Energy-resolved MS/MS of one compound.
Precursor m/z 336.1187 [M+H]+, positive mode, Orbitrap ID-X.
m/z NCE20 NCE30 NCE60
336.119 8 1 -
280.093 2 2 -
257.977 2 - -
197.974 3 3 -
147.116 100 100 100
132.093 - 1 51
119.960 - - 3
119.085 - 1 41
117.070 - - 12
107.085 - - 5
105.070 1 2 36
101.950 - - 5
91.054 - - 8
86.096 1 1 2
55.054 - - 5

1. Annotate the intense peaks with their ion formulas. 147.116 C11H15+; 132.093 C10H12+; 119.085 C9H11+; 117.070 C9H9+
2. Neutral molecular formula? C16H21N3OS2
3. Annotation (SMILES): CCC(=O)Nc1nnc(SCc2ccc(C(C)(C)C)cc2)s1
4. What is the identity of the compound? N-{5-[(4-tert-butylbenzyl)sulfanyl]-1,3,4-thiadiazol-2-yl}propanamide
